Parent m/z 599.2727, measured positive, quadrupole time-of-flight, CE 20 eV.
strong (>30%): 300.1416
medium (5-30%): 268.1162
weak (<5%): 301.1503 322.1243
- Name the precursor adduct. [2M+H]+
- Which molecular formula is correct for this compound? C15H19F2NO3
- What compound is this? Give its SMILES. COCC1CCC1NC(=O)Cc1ccc(OC(F)F)cc1
